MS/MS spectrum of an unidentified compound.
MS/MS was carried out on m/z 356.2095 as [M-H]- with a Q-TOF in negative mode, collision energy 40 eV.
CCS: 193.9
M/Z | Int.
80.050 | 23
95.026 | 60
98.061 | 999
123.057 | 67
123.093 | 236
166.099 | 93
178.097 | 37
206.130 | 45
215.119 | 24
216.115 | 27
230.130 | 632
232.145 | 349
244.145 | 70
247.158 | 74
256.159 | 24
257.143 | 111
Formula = C19H27N5O2
Smiles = CC(C)(C)c1cc(C(=O)N2CCCCC2c2nnc(C3CCC3)o2)[nH]n1
